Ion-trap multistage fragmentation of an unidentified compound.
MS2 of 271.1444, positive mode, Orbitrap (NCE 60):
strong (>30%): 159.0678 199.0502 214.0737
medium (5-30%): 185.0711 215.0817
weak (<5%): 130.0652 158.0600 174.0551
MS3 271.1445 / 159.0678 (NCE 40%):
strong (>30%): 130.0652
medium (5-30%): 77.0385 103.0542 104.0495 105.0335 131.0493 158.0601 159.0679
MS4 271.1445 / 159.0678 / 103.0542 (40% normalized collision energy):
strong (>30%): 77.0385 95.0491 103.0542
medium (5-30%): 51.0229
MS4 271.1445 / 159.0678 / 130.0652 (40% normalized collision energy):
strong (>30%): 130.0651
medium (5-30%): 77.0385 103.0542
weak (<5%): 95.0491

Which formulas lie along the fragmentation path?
C16H19N2O2+, minus C6H10NO gives C10H9NO+, minus CHO gives C9H8N+
1. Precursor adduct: [M+H]+
2. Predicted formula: C16H18N2O2
3. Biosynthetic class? Alkaloids > Anthranilic acid alkaloids > Acridone alkaloids
4. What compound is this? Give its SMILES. C1(C(C)CC)NC(=O)c2c1n(C)c1ccccc1c2=O
5. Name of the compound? Quinolactacin A
